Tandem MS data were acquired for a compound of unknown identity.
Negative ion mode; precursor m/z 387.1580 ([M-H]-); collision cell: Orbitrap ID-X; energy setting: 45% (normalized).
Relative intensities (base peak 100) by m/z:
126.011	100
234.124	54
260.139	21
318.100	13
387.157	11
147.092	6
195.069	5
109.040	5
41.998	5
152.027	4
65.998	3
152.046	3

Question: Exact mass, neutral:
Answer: 388.1666
Question: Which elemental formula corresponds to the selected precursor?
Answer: C20H24ClN4O2-
Question: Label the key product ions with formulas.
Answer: 260.139 C14H18N3O2-, 234.124 C12H16N3O2-, 126.011 C6H5ClN-
Question: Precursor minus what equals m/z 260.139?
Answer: C6H6ClN
Question: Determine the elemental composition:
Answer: C20H25ClN4O2
Question: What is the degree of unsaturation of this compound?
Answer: 10
Question: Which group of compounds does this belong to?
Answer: Diazinanes / Piperazines
Question: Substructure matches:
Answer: aniline nitrogen; benzene ring; piperazine; pyrimidine; aryl chloride
Question: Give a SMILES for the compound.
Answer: n1(C2CCCCC2)c(=O)cc(N2CCN(c3cccc(Cl)c3)CC2)[nH]c1=O
